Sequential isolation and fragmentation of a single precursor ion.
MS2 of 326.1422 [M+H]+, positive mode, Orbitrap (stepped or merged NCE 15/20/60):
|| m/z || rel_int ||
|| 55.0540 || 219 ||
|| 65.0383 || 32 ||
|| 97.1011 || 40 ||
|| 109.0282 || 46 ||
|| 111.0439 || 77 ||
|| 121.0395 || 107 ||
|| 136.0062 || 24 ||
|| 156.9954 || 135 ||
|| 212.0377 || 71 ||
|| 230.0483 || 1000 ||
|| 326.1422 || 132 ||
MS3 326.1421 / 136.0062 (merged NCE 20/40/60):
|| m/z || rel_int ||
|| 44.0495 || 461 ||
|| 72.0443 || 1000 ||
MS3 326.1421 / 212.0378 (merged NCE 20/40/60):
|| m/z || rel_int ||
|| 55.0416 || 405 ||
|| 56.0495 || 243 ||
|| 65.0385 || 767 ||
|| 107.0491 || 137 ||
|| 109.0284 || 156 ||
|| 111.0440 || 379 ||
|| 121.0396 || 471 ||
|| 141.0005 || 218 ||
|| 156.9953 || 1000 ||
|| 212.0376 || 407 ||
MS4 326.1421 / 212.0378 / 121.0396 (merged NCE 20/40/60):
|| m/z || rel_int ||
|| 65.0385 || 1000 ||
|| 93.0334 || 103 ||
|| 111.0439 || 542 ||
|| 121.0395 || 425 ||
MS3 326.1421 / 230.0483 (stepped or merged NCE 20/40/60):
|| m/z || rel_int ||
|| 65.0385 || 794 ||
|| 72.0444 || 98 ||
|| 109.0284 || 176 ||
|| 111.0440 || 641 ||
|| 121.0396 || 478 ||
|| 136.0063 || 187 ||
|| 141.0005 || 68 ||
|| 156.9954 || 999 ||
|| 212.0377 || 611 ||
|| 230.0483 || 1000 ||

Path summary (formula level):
C16H24NO4S+, minus C13H18O gives C3H6NO3S+
C16H24NO4S+, minus C7H14O gives C9H10NO3S+
C16H24NO4S+, minus C7H12 gives C9H12NO4S+
1. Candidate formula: C16H23NO4S
2. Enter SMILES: C(C(=O)N(C)C1CCC(C)CC1)S(=O)(=O)c1ccc(O)cc1
